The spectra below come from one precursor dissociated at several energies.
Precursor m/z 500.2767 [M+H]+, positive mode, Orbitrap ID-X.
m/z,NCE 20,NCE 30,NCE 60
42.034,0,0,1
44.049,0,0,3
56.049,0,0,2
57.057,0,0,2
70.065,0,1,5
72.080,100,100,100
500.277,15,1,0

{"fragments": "72.080 C4H10N+", "formula": "C28H33N7O2", "class": "Organoheterocyclic compounds > Indoles and derivatives > N-alkylindoles", "smiles": "C(=C)C(=O)Nc1cc(Nc2nccc(-c3cn(C)c4ccccc34)n2)c(OC)cc1N(C)CCN(C)C", "name": "osimertinib"}
